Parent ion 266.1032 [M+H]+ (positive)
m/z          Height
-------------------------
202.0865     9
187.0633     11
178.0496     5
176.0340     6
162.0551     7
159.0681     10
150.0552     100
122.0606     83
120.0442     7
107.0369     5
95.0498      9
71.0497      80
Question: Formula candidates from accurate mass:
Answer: C13H15NO5 (+3.4 ppm), C11H12FN5O2 (-6.0 ppm), C10H19NO5S (-9.3 ppm); 18 CHNOPSFCl formulas within 10 ppm
Question: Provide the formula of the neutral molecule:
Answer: C13H15NO5
Question: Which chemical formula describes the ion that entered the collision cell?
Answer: C13H16NO5+
Question: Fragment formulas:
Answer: 150.0552 C8H8NO2+, 122.0606 C7H8NO+, 71.0497 C4H7O+
Question: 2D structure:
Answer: COc1ccc(NC(=O)C2CCCO2)c(C(=O)O)c1
Question: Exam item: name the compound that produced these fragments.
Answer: 5-methoxy-2-[(2S)-oxolane-2-amido]benzoic acid
Question: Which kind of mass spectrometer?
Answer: Bruker timsTOF Pro 2
Question: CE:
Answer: 40 eV
Question: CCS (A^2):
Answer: 156.8
